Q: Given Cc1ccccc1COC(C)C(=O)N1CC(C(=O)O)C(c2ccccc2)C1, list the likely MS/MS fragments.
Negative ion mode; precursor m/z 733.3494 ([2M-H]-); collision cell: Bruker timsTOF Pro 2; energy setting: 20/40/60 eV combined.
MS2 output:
<peaks>
366.1727; 100
322.1812; 2
192.1017; 6
117.0718; 13
88.0406; 3
</peaks>
Collision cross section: 271.2
